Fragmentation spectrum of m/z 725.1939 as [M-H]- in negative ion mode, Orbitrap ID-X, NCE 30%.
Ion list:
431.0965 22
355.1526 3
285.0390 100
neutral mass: 726.2007
formula: C32H38O19
fragments: 431.0965 C21H19O10-
groups: phenol, alcohol, glycoside, benzene ring
smiles: o1c(-c2ccc(O)cc2)c(OC2OC(CO)C(OC3OC(CO)C(O)C(O)C3O)C2O)c(=O)c2c(O)cc(OC3OC(C)C(O)C(O)C3O)cc12
